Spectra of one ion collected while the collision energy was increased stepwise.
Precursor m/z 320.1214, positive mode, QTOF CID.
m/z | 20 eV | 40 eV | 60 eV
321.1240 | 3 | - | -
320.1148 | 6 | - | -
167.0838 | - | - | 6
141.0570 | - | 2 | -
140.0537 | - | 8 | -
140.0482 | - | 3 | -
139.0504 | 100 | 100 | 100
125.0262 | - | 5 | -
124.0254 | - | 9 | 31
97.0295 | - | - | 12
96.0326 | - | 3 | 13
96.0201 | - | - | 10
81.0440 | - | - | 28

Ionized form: [M+H-H2O]+
Note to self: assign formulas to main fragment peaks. 139.0504 C6H7N2O2+; 124.0254 C5H4N2O2+; 97.0295 C5H5O2+; 81.0440 C4H5N2+
Deduce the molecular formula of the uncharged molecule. C16H17F2N3O3
Give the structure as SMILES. COc1cc(C(=O)N2CC(O)CC2c2ccc(F)c(F)c2)nn1C
